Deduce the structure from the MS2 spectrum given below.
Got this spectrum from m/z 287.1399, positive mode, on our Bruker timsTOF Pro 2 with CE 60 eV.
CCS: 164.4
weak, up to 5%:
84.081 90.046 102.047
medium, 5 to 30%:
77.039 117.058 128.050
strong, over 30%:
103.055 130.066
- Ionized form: [M+H]+
- MolecularFormula: C16H18N2O3
- Give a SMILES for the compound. O=C(O)C1CCCN(C(=O)Cn2ccc3ccccc32)C1
